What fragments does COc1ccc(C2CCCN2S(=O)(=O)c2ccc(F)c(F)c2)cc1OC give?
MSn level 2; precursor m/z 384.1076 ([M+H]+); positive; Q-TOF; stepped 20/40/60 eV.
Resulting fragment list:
High (above 30% of base peak): m/z 191.108
Mid (5-30%): m/z 246.040 [C10H10F2NO2S+]; 176.982 [C6H3F2O2S+]; 176.085; 160.089 [C11H12O+]; 159.081; 145.065; 113.020 [C6H3F2+]
Collision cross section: 191.2
